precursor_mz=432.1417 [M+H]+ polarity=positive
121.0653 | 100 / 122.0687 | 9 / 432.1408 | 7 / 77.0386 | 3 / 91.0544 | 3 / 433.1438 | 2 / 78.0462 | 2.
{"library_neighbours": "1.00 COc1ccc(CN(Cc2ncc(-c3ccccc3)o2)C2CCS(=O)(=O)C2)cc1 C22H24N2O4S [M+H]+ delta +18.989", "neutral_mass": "431.1337", "candidate_formulas": "C21H17N7O4 (+0.5 ppm), C21H25N3O3S2 (+1.6 ppm), C15H27FNO10P (-2.9 ppm), C18H19ClFN9O (-9.5 ppm); 198 CHNOPSFCl formulas within 10 ppm", "formula": "C21H25N3O3S2", "precursor_ion": "C21H26N3O3S2+", "fragments": "121.0653 C8H9O+", "diagnostic_ions": "121.0653 = methoxybenzyl; 91.0544 = benzyl/tropylium; 77.0386 = phenyl", "smiles": "COc1ccc(COCC(O)CSc2nc(N)c3c4c(sc3n2)CCCC4)cc1", "instrument": "Bruker timsTOF Pro 2", "collision_energy": "stepped 20/40/60 eV", "ccs": "194.4"}
